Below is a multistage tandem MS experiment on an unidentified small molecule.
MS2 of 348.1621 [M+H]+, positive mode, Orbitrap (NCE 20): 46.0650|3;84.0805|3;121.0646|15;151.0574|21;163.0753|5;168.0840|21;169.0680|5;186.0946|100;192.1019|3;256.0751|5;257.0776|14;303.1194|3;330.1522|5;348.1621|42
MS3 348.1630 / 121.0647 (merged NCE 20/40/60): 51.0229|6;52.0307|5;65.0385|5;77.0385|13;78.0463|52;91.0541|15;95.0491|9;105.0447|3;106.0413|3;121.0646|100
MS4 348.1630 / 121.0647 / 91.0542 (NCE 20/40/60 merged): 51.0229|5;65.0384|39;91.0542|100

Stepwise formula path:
C19H26NO3S+, minus C11H17NO2S gives C8H9O+, minus CH2O gives C7H7+
1. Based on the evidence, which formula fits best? C19H25NO3S
2. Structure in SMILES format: s1cccc1C(CCO)CCNC(=O)CCc1ccc(OC)cc1
